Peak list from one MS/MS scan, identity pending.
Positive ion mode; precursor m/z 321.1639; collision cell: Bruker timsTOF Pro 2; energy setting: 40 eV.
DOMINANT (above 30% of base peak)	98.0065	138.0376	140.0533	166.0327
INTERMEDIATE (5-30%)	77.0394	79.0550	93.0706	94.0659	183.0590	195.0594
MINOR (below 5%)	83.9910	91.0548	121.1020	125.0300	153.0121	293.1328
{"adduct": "[M+H]+", "formula": "C17H24N2O2S", "groups": "amide, thiazole", "smiles": "O=C(NCCC1CCC2(CCC2)O1)c1cnc(CC2CC2)s1"}
